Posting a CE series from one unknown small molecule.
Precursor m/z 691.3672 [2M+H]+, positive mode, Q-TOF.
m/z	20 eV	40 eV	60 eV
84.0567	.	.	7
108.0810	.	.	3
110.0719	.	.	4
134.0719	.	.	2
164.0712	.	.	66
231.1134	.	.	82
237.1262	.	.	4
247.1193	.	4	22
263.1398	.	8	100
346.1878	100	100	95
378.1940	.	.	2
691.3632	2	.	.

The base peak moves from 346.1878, C17H24N5O3+, at the lowest energy to 263.1398, C14H19N2O3+, at the highest.
{"formula": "C17H23N5O3", "smiles": "COC1CC(c2nncn2C)N(C(=O)c2cc(O)nc(C(C)C)c2)C1"}
